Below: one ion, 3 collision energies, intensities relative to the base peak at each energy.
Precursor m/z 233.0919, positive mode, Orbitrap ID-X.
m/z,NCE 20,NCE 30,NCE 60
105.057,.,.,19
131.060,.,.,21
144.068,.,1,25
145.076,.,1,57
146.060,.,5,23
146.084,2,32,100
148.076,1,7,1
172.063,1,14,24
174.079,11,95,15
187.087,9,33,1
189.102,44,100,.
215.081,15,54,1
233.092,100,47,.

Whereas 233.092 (C12H13N2O3+) is the most intense fragment under gentle conditions, 146.084 (C9H10N2+) prevails under harsh ones.
{"adduct": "[M+H]+", "fragments": "215.081 C12H11N2O2+; 189.102 C11H13N2O+; 187.087 C11H11N2O+; 174.079 C10H10N2O+; 172.063 C10H8N2O+; 146.084 C9H10N2+; 145.076 C9H9N2+; 144.068 C9H8N2+", "formula": "C12H12N2O3", "name": "1-(4-methoxyphenyl)-5-methyl-1H-pyrazole-3-carboxylic acid", "smiles": "OC(=O)c1cc(C)n(-c2ccc(OC)cc2)n1"}
